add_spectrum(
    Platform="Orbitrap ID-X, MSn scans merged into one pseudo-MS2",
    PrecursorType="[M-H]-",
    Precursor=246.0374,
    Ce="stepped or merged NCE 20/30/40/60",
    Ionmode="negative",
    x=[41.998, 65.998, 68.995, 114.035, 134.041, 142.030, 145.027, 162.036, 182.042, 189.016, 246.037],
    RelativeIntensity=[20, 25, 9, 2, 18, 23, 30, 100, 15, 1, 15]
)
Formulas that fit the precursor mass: C5H9ClF3N5O (-0.4 ppm), C6H7F2N7S (-2.0 ppm), C7H13Cl2F2N3 (-3.2 ppm), C10H8F3NO3 (-3.9 ppm); 15 CHNOPSFCl formulas within 5 ppm
Best-fit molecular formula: C10H8F3NO3
Ion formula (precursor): C10H7F3NO3-
Deduced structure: O=C(O)CNC(=O)c1ccccc1C(F)(F)F
